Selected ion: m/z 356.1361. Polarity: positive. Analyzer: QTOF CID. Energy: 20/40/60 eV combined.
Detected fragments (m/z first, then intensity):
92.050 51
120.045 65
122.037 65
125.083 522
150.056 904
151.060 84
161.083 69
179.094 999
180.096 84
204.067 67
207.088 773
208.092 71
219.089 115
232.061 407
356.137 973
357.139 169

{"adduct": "[M+H]+", "neutral_mass": "355.1281", "fragments": "207.088 C9H11N4O2+; 179.094 C8H11N4O+; 150.056 C8H8NO2+", "formula": "C17H17N5O4", "rdbe": "12", "smiles": "O=C(Nc1nncn1C1CC1)C1CC(=O)N(c2ccc3c(c2)OCO3)C1"}
